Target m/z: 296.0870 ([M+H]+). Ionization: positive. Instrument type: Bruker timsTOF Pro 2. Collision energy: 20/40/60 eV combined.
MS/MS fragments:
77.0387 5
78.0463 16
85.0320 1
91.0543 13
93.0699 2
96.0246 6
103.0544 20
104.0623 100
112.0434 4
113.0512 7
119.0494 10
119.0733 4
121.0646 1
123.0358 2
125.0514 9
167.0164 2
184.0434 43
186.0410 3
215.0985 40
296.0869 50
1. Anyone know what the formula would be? C13H14FN3O2S
2. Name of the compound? (4-{[(3-fluoropyridin-2-yl)amino]methyl}phenyl)methanesulfonamide
3. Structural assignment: NS(=O)(=O)Cc1ccc(CNc2ncccc2F)cc1
